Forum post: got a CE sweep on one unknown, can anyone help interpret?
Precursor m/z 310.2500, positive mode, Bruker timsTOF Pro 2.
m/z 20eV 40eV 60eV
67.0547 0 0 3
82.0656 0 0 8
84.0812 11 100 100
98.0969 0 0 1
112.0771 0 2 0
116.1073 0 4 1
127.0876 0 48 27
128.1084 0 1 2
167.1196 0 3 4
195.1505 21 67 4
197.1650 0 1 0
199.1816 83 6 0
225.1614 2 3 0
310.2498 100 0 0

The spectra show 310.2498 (C17H32N3O2+) as the strongest signal at low energy, with 84.0812 (C5H10N+) taking its place at high energy.
Adduct	[M+H]+
Fragments	199.1816 C11H23N2O+, 195.1505 C11H19N2O+, 127.0876 C6H11N2O+, 84.0812 C5H10N+
Formula	C17H31N3O2
Smiles	CC1CN(CC2CCCN2C(=O)NCC2CCC2)CC(C)O1
